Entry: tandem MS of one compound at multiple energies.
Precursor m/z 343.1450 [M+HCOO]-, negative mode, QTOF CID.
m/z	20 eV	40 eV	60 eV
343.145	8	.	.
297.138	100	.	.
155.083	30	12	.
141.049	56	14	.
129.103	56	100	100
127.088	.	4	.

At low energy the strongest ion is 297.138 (C13H21N4O2S-), but at high energy 129.103 (C6H13N2O-) outgrows it.
1. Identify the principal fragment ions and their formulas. 297.138 C13H21N4O2S-; 155.083 C7H11N2O2-; 141.049 C6H9N2S-; 129.103 C6H13N2O-
2. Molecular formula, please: C13H22N4O2S
3. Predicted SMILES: CCc1nc(CNC(=O)NCC(=O)NCC(C)C)cs1
